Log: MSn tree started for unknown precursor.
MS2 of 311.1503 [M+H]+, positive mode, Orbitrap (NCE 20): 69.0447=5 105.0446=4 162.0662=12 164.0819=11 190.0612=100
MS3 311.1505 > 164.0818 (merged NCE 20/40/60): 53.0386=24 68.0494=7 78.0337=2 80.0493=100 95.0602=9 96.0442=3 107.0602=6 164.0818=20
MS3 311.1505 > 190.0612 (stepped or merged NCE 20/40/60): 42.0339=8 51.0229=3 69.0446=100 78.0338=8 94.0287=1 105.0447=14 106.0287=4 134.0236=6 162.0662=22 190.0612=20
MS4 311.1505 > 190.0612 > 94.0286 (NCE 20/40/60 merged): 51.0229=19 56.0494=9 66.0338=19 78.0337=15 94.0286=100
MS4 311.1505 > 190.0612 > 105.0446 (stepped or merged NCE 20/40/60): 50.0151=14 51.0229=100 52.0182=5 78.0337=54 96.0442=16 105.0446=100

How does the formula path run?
C17H19N4O2+ -(C9H9NO)-> C8H10N3O+
C17H19N4O2+ -(C8H11N)-> C9H8N3O2+ -(C4H4N2O)-> C5H4NO+
C17H19N4O2+ -(C8H11N)-> C9H8N3O2+ -(C3H3NO2)-> C6H5N2+
{"formula": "C17H18N4O2", "smiles": "Cc1cc(C)cc(NC(=O)c2cccn2Cc2noc(C)n2)c1", "name": "N-(3,5-dimethylphenyl)-1-[(5-methyl-1,2,4-oxadiazol-3-yl)methyl]-1H-pyrrole-2-carboxamide"}
